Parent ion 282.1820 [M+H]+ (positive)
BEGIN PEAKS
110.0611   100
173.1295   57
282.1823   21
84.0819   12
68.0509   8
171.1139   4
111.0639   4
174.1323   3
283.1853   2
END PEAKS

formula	C14H23N3O3
diagnostic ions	84.0819 = tetrahydropyridinium (piperidine type)
smiles	CCOC(=O)NC1CCCN(Cc2c(C)noc2C)C1
instrument	Bruker timsTOF Pro 2
collision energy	stepped 20/40/60 eV
ccs	170.8
